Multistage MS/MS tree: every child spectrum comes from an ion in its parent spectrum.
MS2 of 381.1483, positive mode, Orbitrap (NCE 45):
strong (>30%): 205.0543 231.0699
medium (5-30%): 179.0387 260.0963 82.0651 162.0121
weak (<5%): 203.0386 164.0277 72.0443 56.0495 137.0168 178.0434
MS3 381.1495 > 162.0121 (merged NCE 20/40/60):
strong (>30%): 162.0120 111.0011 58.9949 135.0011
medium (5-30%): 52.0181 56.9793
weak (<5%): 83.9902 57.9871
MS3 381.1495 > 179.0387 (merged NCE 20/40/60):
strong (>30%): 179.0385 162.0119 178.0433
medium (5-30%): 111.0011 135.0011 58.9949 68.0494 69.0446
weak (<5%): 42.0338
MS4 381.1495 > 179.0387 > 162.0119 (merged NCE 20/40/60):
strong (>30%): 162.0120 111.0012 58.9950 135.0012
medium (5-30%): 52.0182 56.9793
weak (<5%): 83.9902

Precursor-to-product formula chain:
C19H21N6OS+ -(C12H17N3O)-> C7H4N3S+
C19H21N6OS+ -(C12H14N2O)-> C7H7N4S+ -(H3N)-> C7H4N3S+
1. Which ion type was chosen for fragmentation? [M+H]+
2. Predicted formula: C19H20N6OS
3. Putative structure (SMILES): O=C(CN1CCN(c2ccnc(-c3nccs3)n2)CC1)Nc1ccccc1
